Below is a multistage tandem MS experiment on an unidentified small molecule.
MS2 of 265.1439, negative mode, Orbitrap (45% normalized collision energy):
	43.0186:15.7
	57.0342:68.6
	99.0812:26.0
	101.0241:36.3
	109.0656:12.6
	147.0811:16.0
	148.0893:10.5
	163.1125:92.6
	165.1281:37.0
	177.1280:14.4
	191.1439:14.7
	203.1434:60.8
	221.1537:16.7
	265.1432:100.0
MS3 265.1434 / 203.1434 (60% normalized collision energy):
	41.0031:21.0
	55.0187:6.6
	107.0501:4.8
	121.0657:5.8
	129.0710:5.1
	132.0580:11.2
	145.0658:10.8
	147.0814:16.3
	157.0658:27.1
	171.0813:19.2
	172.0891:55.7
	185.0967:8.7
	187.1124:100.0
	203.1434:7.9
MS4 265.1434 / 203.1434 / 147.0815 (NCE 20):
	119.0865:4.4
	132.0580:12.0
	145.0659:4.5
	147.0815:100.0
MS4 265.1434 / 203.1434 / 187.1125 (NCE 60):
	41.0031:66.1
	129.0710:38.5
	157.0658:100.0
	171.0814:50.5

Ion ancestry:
C15H21O4-, minus CH2O3 gives C14H19O-, minus C4H8 gives C10H11O-
C15H21O4-, minus CH2O3 gives C14H19O-, minus CH4 gives C13H15O-
1. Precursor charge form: [M-H]-
2. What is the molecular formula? C15H22O4
3. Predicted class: Lipids and lipid-like molecules > Prenol lipids > Diterpenoids
4. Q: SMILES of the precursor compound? CC1C(=O)CC2C3C(O)CC(C(=O)O)C12CC3(C)C
